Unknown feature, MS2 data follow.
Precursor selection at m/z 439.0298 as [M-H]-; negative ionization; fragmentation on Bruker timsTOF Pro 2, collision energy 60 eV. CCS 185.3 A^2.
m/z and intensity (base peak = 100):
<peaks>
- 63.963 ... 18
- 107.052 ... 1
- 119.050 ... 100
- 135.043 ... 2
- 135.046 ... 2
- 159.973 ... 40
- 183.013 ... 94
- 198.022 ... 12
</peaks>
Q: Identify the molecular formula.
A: C19H18Cl2N2O4S
Q: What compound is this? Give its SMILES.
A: O=C(Nc1cc(Cl)ccc1Cl)C1CCCN1S(=O)(=O)c1ccc2c(c1)CCO2
